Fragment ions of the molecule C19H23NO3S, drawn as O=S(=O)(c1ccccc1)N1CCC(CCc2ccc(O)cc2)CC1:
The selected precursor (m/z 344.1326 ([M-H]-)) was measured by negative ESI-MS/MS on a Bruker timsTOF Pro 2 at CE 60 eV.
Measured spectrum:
[63.9610;7 [O2S-]|77.0391;80 [C6H5-]|93.0353;14 [C6H5O-]|106.0433;2 [C7H6O-]|106.0473;3|119.0494;80 [C8H7O-]|141.0017;100 [C6H5O2S-]|202.1233;10 [C13H16NO-]]
Collision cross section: 178.3
